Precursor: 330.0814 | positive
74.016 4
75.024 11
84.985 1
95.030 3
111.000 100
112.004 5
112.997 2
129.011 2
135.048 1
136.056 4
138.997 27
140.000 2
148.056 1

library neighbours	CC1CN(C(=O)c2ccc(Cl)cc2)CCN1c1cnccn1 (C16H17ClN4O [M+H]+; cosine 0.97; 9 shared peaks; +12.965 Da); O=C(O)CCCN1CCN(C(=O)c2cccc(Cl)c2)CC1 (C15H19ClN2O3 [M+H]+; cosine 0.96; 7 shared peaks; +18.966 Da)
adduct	[M+H]+
formula	C17H13ClFN3O
fragments	111.000 C6H4Cl+
rdbe	12
smiles	Cc1c(NC(=O)c2cccc(Cl)c2)cnn1-c1ccccc1F
instrument	Bruker timsTOF Pro 2
collision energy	60 eV
ccs	181.2
